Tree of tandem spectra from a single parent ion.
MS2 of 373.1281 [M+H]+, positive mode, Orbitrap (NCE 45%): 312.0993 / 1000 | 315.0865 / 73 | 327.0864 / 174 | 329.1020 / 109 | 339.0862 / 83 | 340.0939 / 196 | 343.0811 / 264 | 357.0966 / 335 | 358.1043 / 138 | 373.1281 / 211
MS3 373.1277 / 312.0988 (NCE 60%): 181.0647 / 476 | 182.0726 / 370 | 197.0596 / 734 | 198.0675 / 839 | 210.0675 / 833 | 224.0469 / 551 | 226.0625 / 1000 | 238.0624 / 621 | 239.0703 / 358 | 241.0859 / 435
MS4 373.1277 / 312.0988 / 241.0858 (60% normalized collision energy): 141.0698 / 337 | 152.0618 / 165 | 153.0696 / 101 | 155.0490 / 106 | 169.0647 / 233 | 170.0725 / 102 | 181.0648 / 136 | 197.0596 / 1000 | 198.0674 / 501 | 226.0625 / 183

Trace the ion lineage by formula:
C20H21O7+, minus C2H5O2 gives C18H16O5+
- What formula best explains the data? C20H20O7
- Metabolite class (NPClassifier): Shikimates and Phenylpropanoids > Flavonoids
- Putative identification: Quercetin pentamethyl ether
- Propose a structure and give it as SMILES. COc1cc(OC)c2c(=O)c(OC)c(-c3ccc(OC)c(OC)c3)oc2c1
- Predominant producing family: Zingiberaceae
